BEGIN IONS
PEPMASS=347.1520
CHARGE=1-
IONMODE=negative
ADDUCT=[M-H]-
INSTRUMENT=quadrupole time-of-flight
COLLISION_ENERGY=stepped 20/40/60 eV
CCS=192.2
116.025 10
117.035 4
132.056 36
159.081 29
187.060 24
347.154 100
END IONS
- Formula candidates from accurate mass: C20H20N4O2 (+1.9 ppm), C10H18F2N10O2 (+3.0 ppm), C10H26FN4O6P (+5.4 ppm), C15H18F2N8 (-8.5 ppm); 63 CHNOPSFCl formulas within 10 ppm
- Elemental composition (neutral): C20H20N4O2
- Main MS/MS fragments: 159.081 C11H11O-, 132.056 C7H6N3-, 116.025 C6H2N3-
- IHD? 13
- Functional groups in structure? amide; benzene ring; pyridine; furan; imidazole
- SMILES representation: c1(C)ccc(C)c2oc(C(=O)NCc3nc4ccncc4n3C)c(C)c12
